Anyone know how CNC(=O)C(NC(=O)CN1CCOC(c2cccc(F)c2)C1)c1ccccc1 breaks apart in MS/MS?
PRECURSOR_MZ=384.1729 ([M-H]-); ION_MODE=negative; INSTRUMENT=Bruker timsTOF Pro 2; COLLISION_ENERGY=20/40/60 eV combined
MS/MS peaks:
{"productMz": [95.0311, 104.0504, 109.0457, 137.0404, 150.0719, 164.0878, 175.0873, 176.0510, 189.1030, 203.1185, 226.1032, 246.1233, 297.1411, 309.1416, 327.1515, 353.1267, 384.1727], "intensity": [0.07, 0.06, 0.09, 0.39, 0.03, 0.02, 0.39, 0.07, 0.25, 0.05, 0.08, 0.02, 0.08, 0.04, 1.00, 0.02, 0.99], "ion": ["C6H4F-", "C7H6N-", "C7H6F-", "C8H6FO-", "C9H9FN-", "C10H11FN-", "C10H11N2O-", "", "C11H13N2O-", "C12H15N2O-", "", "C13H16N3O2-", "C18H18FN2O-", "C19H18FN2O-", "C19H20FN2O2-", "", "C21H23FN3O3-"]}
CCS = 196.6
